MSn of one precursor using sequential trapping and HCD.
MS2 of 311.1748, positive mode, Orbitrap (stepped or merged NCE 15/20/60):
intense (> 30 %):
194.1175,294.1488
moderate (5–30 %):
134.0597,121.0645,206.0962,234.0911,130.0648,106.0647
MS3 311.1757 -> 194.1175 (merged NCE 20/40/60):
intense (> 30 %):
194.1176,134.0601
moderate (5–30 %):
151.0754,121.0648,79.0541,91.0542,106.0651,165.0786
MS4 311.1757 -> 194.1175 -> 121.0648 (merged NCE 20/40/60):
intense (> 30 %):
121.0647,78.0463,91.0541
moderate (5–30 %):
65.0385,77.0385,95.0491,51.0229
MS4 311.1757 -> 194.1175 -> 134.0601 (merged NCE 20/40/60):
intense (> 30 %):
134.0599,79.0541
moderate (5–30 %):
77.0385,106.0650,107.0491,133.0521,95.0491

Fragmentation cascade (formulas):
C19H23N2O2+ -(C8H7N)-> C11H16NO2+ -(C3H7NO)-> C8H9O+
C19H23N2O2+ -(C8H7N)-> C11H16NO2+ -(C3H8O)-> C8H8NO+
Adduct: [M+H]+
Formula: C19H22N2O2
Smiles: C(C)Oc1ccc(C(CN)c2c[nH]c3ccccc23)cc1OC
